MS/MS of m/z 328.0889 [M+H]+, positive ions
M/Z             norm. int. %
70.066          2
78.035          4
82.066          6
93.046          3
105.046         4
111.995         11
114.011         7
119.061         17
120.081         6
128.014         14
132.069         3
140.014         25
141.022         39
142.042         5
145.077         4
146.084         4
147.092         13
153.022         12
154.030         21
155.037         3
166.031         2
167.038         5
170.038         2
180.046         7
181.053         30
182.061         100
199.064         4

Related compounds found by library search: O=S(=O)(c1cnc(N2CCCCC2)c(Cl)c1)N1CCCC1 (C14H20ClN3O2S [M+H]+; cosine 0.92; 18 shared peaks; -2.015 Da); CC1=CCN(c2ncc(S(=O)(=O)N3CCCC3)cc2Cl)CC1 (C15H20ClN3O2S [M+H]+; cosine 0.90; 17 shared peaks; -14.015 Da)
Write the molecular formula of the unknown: C14H18ClN3O2S
Q: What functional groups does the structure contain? sulfonamide; pyridine; pyrrolidine; aryl chloride
Suggested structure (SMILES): O=S(=O)(c1cnc(N2CC=CCC2)c(Cl)c1)N1CCCC1
Library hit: 3'-chloro-5'-(pyrrolidine-1-sulfonyl)-3,6-dihydro-2H-1,2'-bipyridine
Instrument: Bruker timsTOF Pro 2
Collision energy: 60 eV
CCS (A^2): 175.3
